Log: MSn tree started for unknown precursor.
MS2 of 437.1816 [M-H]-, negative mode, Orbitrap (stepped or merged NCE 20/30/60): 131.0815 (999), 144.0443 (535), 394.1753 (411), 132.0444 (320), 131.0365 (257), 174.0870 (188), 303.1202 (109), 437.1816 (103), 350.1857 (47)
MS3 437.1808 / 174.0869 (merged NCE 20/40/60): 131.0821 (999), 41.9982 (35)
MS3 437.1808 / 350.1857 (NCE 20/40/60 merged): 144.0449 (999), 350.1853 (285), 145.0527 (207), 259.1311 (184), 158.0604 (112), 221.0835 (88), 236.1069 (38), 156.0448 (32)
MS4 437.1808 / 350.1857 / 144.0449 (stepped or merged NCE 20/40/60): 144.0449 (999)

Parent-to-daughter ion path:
C23H25N4O5-, minus C2HNO3 gives C21H24N3O2-, minus C12H18N2O gives C9H6NO-
- What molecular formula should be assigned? C23H26N4O5
- Class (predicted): Carboxylic acids and derivatives / Amino acids, peptides, and analogues
- Suggested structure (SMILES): c1ccccc1COc1ccc2ccn(CC(=O)NC(CCCNC(N)=O)C(=O)O)c2c1
- Known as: EiM08-12174
